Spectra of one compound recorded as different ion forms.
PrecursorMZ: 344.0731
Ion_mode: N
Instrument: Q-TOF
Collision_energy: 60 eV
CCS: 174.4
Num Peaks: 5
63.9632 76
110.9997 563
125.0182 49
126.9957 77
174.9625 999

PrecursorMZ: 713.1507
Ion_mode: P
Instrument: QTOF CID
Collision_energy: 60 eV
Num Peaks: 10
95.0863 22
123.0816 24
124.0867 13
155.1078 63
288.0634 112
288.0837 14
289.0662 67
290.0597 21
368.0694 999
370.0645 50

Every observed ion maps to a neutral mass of 345.0804 from 344.0731 as [M-H]-, 345.0807 from 713.1507 as [2M+Na]+.
Question: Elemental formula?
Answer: C15H20ClNO4S
Question: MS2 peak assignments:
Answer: from the [2M+Na]+ precursor, 368.0694 C15H20ClNNaO4S+; 155.1078 C9H15O2+
Question: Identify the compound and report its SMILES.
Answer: N(C1(C(=O)OC)CCCCCC1)S(=O)(=O)c1cccc(Cl)c1
